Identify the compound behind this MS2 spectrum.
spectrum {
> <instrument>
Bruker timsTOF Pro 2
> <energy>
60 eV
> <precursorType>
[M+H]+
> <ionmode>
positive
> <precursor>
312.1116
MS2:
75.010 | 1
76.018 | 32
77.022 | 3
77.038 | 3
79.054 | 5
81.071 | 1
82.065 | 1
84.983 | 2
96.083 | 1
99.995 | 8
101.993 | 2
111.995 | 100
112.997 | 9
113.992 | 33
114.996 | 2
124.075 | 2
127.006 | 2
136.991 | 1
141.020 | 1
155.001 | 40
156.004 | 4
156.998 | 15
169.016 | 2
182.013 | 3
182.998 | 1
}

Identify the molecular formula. C14H18ClN3O3
Structure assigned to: 5-chloro-6-[2-(methoxymethyl)piperidine-1-carbonyl]pyridine-3-carboxamide
Canonical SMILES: COCC1CCCCN1C(=O)c1ncc(C(N)=O)cc1Cl
